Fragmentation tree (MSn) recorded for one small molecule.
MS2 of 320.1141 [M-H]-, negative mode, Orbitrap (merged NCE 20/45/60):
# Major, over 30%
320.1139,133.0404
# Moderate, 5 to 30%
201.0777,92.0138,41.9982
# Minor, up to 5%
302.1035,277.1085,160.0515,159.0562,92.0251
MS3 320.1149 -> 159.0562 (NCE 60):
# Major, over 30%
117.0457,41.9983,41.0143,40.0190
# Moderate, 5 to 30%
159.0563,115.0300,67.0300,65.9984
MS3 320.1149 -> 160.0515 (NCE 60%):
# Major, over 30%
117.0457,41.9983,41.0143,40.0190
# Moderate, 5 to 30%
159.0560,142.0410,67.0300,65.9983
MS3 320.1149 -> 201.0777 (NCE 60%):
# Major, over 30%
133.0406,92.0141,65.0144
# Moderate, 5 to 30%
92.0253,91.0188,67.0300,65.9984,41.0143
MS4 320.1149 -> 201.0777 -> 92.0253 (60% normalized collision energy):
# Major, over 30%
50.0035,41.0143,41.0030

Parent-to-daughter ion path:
C17H14N5O2- -(C7H5NO)-> C10H9N4O- -(C6H7NO)-> C4H2N3-
Q: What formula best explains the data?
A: C17H15N5O2
Q: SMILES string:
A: NC(=O)c1ccccc1Nc1ccnc(Nc2cccc(O)c2)n1
